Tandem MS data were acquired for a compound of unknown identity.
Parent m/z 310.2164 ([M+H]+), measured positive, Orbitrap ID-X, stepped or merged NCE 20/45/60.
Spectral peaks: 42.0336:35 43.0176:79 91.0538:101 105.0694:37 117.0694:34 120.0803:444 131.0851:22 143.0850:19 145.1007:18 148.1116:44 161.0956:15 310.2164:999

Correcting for [M+H]+, the parent compound comes out at 310.2164 - 1.0073 = 309.2091 Da.
There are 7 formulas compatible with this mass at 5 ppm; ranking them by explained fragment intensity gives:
C21H27NO -0.5 ppm, 100%
C18H28FNO2 -4.2 ppm, 98%
C14H24FN7 +4.5 ppm, 89%
C11H25F2N7O +0.8 ppm, 13%
Given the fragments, C21H27NO is the most plausible formula (-0.5 ppm; RDBE 9).
Peak-by-peak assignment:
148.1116 C10H14N+, loss of C11H14O
120.0803 C8H10N+, loss of C13H18O
117.0694 C9H9+, loss of C12H19NO
105.0694 C8H9+, loss of C13H19NO
91.0538 C7H7+, loss of C14H21NO; benzyl/tropylium
43.0176 C2H3O+, loss of C19H25N
42.0336 C2H4N+, loss of C19H24O
Compound: CC1C(c2ccccc2)N(C)C(c2ccccc2)C(C)C1(C)O; Formula: C21H27NO
